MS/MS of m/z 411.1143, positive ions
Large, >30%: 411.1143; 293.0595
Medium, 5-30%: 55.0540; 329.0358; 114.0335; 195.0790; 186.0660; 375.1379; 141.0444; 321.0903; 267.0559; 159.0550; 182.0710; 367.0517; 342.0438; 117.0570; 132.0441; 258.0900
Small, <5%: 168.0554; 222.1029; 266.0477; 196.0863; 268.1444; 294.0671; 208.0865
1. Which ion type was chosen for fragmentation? [M+H]+
2. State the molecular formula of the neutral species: C22H20Cl2N4
3. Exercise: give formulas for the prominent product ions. 375.1379 C22H20ClN4+; 329.0358 C16H11Cl2N4+; 293.0595 C16H10ClN4+; 195.0790 C12H9N3+; 55.0540 C4H7+
4. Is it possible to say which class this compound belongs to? Quinolines and derivatives / Imidazoquinolines
5. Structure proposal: Clc1ccc(Nc2nc3ccccc3c3nc(C4CCCCC4)[nH]c23)cc1Cl
6. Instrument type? Orbitrap ID-X
7. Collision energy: NCE 20/60/75 merged
